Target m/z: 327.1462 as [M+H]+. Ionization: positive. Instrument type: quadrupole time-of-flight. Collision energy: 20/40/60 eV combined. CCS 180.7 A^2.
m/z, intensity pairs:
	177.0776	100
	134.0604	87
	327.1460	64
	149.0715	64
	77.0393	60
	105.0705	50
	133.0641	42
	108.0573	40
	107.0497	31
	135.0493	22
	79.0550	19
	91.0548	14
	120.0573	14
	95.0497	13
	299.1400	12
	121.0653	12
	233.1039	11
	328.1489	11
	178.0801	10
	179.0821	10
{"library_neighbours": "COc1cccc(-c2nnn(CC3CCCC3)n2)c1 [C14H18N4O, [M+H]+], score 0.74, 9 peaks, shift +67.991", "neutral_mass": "326.1379", "candidate_formulas": "C17H18N4O3 (+3.2 ppm), C17H18F4N2 (-5.2 ppm), C12H27ClN4S2 (+7.2 ppm), C14H24F2O4S (+7.9 ppm), C15H28Cl2O3 (-8.1 ppm); 44 CHNOPSFCl formulas within 10 ppm", "formula": "C17H18N4O3", "fragments": "177.0776 C8H9N4O+, 105.0705 C8H9+, 77.0393 C6H5+", "smiles": "COc1cccc(-c2nnn(CC(O)COc3ccccc3)n2)c1"}
